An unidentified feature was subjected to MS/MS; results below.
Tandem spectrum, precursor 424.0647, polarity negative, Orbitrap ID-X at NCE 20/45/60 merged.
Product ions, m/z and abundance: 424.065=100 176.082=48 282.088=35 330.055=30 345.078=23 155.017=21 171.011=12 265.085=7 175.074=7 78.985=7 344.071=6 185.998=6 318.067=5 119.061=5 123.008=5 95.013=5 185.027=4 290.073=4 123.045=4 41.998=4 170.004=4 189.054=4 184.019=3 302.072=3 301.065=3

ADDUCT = [M-H]-
NEUTRAL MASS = 425.0715
FORMULA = C17H19N3O6S2
RDBE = 10
GROUPS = methoxy; aniline nitrogen; sulfonamide; urea; benzene ring
SMILES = COc1ccc(S(C)(=O)=O)cc1S(=O)(=O)Nc1ccc2c(c1)CN(C)C(=O)N2
